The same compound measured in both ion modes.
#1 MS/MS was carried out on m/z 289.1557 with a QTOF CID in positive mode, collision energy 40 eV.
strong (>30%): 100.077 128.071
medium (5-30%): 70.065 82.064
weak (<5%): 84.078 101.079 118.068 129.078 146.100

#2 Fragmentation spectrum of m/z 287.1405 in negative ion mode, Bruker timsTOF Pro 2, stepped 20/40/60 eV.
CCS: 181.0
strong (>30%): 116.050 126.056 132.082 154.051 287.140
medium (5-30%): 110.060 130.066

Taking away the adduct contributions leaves 288.1484 from 289.1557 as [M+H]+, 288.1478 from 287.1405 as [M-H]-.
1. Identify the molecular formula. C16H20N2O3
2. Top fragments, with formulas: from the [M-H]- precursor, 154.051 C7H8NO3-; 132.082 C9H10N-; 130.066 C9H8N-; 126.056 C6H8NO2-; 116.050 C8H6N-
3. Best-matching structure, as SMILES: CC1Cc2ccccc2N1C(=O)CN1CCCC1C(=O)O
